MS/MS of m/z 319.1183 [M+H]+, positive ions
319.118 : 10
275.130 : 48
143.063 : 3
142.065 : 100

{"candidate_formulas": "C12H21F3O4S (-0.8 ppm), C18H14N4O2 (-2.1 ppm), C14H23Cl2F3 (-5.9 ppm); 61 CHNOPSFCl formulas within 10 ppm", "formula": "C18H14N4O2", "groups": "carboxylic acid; aniline nitrogen; benzene ring; pyridine; pyrazole", "smiles": "O=C(O)c1n[nH]c2ccc(NCc3cccc4cccnc34)cc12", "instrument": "Bruker timsTOF Pro 2", "collision_energy": "20 eV", "ccs": "172.3"}
